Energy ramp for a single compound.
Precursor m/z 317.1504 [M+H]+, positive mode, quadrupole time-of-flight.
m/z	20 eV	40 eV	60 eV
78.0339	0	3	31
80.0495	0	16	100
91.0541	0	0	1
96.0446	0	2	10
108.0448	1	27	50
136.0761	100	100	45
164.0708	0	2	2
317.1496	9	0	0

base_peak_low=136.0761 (C8H10NO+); base_peak_high=80.0495 (C5H6N+)
Q: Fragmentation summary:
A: 136.0761 C8H10NO+; 108.0448 C6H6NO+; 80.0495 C5H6N+; 78.0339 C5H4N+
Q: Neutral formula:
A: C17H20N2O4
Q: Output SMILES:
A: O=C(OCCCn1ccccc1=O)c1noc2c1CCCCC2
